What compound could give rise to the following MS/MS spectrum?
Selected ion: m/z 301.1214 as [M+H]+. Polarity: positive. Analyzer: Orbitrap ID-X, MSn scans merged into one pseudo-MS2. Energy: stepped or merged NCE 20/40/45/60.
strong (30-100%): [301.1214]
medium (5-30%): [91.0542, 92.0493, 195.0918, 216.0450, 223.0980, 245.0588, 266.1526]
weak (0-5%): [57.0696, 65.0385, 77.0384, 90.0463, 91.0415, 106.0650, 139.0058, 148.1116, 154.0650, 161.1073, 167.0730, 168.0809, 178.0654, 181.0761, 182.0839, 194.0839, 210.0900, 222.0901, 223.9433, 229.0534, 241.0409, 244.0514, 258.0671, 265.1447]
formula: C16H17ClN4
smiles: CCCCc1ccc(-n2nc3cc(N)c(Cl)cc3n2)cc1
name: 2-(4-butylphenyl)-6-chloro-2H-1,2,3-benzotriazol-5-amine
